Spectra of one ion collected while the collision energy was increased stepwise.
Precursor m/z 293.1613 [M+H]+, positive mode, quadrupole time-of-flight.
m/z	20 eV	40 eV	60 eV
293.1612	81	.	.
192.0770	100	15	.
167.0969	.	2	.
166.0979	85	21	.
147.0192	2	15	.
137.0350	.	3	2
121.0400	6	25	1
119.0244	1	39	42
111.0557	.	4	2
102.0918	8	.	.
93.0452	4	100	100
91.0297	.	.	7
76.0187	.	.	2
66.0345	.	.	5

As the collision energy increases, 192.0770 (C9H10N3O2+) gives way to 93.0452 (C5H5N2+) as the dominant ion.
{"formula": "C14H20N4O3", "smiles": "C(=O)(NCC1CCCO1)Nc1ccnc(C(=O)N(C)C)c1"}
